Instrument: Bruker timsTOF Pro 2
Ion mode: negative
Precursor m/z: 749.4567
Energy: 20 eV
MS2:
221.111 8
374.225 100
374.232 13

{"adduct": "[2M-H]-", "formula": "C21H30FN3O2"}
